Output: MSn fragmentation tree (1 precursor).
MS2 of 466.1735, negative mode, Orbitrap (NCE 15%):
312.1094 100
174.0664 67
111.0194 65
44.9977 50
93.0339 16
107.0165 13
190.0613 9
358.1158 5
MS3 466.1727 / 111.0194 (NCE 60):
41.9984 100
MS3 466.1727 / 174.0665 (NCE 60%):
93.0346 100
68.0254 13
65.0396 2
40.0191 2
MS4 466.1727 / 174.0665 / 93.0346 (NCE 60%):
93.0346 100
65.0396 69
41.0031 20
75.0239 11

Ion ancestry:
C23H24N5O6-, minus C19H21N3O4 gives C4H3N2O2-
C23H24N5O6-, minus C14H16N2O5 gives C9H8N3O-, minus C3H3N3 gives C6H5O-
Q: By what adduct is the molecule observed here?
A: [M+HCOO]-
Q: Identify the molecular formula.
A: C22H23N5O4
Q: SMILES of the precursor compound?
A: O=C(NCC(=O)N1CC(n2cc(COc3ccccc3)nn2)C1)OCc1ccccc1
